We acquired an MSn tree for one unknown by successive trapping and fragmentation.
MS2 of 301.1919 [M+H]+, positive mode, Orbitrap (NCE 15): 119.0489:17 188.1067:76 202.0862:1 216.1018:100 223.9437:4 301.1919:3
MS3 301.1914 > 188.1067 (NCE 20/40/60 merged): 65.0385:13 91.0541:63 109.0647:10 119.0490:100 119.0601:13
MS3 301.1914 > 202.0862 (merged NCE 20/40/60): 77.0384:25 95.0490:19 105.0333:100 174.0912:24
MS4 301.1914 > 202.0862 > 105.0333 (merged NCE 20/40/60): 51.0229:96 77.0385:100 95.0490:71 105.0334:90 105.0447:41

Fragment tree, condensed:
C18H25N2O2+ -(C6H11NO)-> C12H14NO+
C18H25N2O2+ -(C6H13N)-> C12H12NO2+ -(C5H7NO)-> C7H5O+
Formula: C18H24N2O2. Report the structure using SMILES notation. Cc1ccc(C(=O)N2CCCC2C(=O)NC2CCCC2)cc1.
